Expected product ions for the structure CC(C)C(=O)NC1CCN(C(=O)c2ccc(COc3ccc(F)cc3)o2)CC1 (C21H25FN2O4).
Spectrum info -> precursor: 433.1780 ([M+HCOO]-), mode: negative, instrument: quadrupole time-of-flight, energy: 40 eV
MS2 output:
387.173; 0.728 | 346.139; 0.048
276.149; 0.344 | 247.147; 0.052
175.021; 0.060 | 163.059; 0.038
149.107; 0.046 | 111.025; 1.000
Collision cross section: 203.4
